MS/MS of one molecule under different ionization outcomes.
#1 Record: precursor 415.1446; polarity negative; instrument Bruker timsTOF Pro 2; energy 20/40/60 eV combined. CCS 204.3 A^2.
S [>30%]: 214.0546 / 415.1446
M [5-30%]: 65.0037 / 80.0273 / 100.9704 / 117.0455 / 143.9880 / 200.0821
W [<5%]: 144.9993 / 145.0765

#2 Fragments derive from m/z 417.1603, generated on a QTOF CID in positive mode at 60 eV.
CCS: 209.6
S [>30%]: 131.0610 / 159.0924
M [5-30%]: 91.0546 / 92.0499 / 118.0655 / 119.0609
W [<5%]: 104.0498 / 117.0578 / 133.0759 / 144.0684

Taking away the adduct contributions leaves 416.1519 from 415.1446 as [M-H]-, 416.1530 from 417.1603 as [M+H]+.
FORMULA	C20H24N4O4S
FRAGMENTS	from the [M-H]- precursor, 214.0546 C9H12NO3S-; 200.0821 C11H10N3O-; 145.0765 C9H9N2-; 117.0455 C7H5N2-; 100.9704 C3HO2S-
SMILES	o1c(C(=O)NCc2nc3ccccc3n2CC)cc(S(=O)(=O)N2CCCC2)c1C
